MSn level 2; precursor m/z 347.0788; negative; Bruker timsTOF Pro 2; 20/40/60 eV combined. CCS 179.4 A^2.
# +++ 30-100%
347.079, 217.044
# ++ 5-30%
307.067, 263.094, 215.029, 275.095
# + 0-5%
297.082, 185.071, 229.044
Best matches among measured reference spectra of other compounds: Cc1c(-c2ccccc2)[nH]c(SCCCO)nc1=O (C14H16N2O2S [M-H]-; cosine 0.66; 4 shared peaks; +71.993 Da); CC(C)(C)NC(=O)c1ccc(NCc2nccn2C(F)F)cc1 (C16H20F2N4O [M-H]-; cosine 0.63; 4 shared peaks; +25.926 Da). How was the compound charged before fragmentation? [M-H]-. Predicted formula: C16H14F2N4OS. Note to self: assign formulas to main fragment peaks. 307.067 C16H11N4OS-, 217.044 C11H9N2OS-, 215.029 C11H7N2OS-. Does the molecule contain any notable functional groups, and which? thioether, benzene ring, imidazole, pyrimidine. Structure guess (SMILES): Cc1c(-c2ccccc2)[nH]c(SCc2nccn2C(F)F)nc1=O.
